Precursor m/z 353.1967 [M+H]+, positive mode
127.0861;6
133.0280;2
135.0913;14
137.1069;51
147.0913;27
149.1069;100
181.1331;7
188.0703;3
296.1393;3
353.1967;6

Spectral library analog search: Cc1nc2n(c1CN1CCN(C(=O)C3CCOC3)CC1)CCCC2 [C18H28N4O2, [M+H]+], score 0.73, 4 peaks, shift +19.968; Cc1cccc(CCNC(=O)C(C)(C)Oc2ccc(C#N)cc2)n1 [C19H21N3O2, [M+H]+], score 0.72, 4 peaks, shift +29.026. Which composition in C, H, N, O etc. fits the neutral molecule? C20H24N4O2. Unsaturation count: 11. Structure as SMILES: c1(CNC(=O)c2cccc(C(=O)NC3CC3)c2)c2c(nn1C)CCCC2. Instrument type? Orbitrap ID-X. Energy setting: NCE 30.
